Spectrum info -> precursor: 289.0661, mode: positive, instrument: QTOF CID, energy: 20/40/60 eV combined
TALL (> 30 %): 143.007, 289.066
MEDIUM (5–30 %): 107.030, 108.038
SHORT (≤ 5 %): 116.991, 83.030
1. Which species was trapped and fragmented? [M+H]+
2. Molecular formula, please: C14H10ClFN4
3. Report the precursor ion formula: C14H11ClFN4+
4. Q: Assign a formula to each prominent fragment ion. 143.007 C7H5ClF+; 108.038 C7H5F+; 107.030 C7H4F+
5. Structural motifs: benzene ring; imidazole; aryl fluoride; aryl chloride
6. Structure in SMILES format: Fc1ccc(Cl)c(Cn2ccnc2-c2cnccn2)c1
